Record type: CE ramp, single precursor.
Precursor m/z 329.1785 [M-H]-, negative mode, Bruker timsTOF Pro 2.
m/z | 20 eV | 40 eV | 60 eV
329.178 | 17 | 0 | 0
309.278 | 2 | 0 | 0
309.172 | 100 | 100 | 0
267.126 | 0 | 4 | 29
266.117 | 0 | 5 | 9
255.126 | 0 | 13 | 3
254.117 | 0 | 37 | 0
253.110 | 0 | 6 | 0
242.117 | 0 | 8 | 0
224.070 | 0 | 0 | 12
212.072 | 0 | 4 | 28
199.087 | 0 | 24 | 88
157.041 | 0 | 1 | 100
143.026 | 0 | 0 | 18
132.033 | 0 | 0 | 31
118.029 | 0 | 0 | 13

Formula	C18H23FN4O
Smiles	CCCCC(=O)Nc1cc(-c2nnc3n2CCCCC3)ccc1F
Name	N-(2-fluoro-5-{5H,6H,7H,8H,9H-[1,2,4]triazolo[4,3-a]azepin-3-yl}phenyl)pentanamide
